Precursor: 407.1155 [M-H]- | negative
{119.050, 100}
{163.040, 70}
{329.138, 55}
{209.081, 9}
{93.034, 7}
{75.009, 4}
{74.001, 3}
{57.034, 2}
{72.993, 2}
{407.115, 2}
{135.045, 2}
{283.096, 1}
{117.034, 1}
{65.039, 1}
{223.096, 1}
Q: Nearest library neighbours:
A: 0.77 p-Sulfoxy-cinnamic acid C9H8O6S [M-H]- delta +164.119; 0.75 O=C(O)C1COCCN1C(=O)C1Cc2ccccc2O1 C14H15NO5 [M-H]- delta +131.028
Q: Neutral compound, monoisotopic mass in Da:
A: 408.1243
Q: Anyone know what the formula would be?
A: C20H24O7S
Q: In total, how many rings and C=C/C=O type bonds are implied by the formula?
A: 9
Q: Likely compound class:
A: Phenylpropanoids and polyketides > Phenylpropanoic acids
Q: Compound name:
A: Tesaglitazar
Q: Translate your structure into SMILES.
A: CCOC(Cc1ccc(OCCc2ccc(OS(C)(=O)=O)cc2)cc1)C(=O)O
Q: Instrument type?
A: Orbitrap ID-X, MSn scans merged into one pseudo-MS2
Q: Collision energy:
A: merged NCE 15/20/40/60
